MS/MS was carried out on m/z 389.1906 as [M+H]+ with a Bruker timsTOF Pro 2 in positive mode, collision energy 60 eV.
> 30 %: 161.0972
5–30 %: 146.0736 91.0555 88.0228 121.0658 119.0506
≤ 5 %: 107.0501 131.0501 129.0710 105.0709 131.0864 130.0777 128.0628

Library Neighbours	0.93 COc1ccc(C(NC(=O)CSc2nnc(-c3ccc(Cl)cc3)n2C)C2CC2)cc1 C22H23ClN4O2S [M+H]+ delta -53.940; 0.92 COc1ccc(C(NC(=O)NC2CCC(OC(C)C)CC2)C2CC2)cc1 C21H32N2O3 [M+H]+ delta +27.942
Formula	C21H28N2O3S
Smiles	COc1ccc2c(c1)CCCC2CC(=O)N1CSCC1C(=O)NCC1CC1
Name	N-(cyclopropylmethyl)-3-[2-(6-methoxy-1,2,3,4-tetrahydronaphthalen-1-yl)acetyl]-1,3-thiazolidine-4-carboxamide
